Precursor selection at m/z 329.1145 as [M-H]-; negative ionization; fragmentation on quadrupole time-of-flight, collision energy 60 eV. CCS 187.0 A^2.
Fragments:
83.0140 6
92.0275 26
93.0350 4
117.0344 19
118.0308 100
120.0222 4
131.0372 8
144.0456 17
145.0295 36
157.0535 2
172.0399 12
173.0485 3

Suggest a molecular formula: C17H18N2O5
Proposed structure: COc1ccc(-c2nc(C(=O)N3CCCC3C(=O)O)c(C)o2)cc1
